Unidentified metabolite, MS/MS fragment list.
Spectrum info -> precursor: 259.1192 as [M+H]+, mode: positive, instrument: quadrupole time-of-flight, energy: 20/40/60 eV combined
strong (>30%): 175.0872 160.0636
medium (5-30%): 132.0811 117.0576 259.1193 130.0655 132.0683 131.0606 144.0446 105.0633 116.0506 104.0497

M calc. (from [M+H]+): 259.1192 - 1.0073 = 258.1119 Da
At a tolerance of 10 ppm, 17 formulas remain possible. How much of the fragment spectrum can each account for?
C13H14N4O2 +1.0 ppm, 94%
C10H15FN4O3 -3.5 ppm, 27%
C8H15ClN8 +4.3 ppm, 78%
In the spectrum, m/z 132.0811 is attributed to C9H10N+ from C13H14N4O2, which C8H15ClN8 cannot reproduce.
Highest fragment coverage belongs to C13H14N4O2, which deviates by +1.0 ppm and has RDBE 9.
Proposed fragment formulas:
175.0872 C10H11N2O+, loss of C3H4N2O
160.0636 C9H8N2O+, loss of C4H7N2O
132.0811 C9H10N+, loss of C4H5N3O2
132.0683 C8H8N2+, loss of C5H7N2O2
131.0606 C8H7N2+, loss of C5H8N2O2
130.0655 C9H8N+, loss of C4H7N3O2
117.0576 C8H7N+, loss of C5H8N3O2
Proposed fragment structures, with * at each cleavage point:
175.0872 *CNc1cccc2c1CCNC2=O
160.0636 *Nc1cccc2c1CCNC2=O
The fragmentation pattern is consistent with Cc1noc(CNc2cccc3c2CCNC3=O)n1, formula C13H14N4O2.
